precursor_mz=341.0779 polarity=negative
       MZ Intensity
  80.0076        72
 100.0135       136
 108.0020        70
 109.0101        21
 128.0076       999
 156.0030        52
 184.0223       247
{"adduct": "[M-H]-", "neutral_mass": "342.0850", "candidate_formulas": "C15H16F2N2O3S (+0.6 ppm), C8H19ClF3N4O3P (+4.8 ppm), C15H19FN2O2S2 (-5.9 ppm); 103 CHNOPSFCl formulas within 10 ppm", "formula": "C15H16F2N2O3S", "fragments": "128.0076 C6H2F2O-; 108.0020 C6HFO-; 100.0135 C5H2F2-", "rdbe": "8", "smiles": "COC(C)c1nc(CN(C)C(=O)c2cc(F)c(O)c(F)c2)cs1", "instrument": "Bruker timsTOF Pro 2", "collision_energy": "60 eV", "ccs": "184.8"}
